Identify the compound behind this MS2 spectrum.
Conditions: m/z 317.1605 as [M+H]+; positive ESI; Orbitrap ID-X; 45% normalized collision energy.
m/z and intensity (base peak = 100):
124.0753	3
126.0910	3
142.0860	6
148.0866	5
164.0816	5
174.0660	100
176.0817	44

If [M+H]+ is correct, the neutral compound is 317.1605 - 1.0073 = 316.1532 Da.
Q: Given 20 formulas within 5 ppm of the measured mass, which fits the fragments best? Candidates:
C16H20N4O3 -1.0 ppm, 100%
C12H24F3N2O2P +1.5 ppm, 92%
C8H22ClFN8O2 -1.9 ppm, 60%
C10H21N8O2P +2.3 ppm, 40%
Fragment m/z 148.0866 (C8H10N3+) is derivable from C16H20N4O3 only; C12H24F3N2O2P lacks the atoms for it.
C16H20N4O3 accounts for the largest share of fragment intensity and is selected (-1.0 ppm, RDBE 9).
Here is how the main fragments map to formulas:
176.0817 C9H10N3O+, loss of C7H11NO2
174.0660 C9H8N3O+, loss of C7H13NO2
148.0866 C8H10N3+, loss of C8H11NO3
142.0860 C7H12NO2+, loss of C9H9N3O
126.0910 C7H12NO+, loss of C9H9N3O2
Q: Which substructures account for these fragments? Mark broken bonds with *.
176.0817 *C(=O)c1cnc2c(c1)c(C)nn2C
174.0660 *C(=O)c1cnc2c(c1)c(C)nn2C
148.0866 *c1cnc2c(c1)c(C)nn2C
142.0860 *N1CCCC(CC(=O)O)C1
It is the C16H20N4O3 compound drawn as Cc1nn(C)c2ncc(C(=O)N3CCCC(CC(=O)O)C3)cc12.
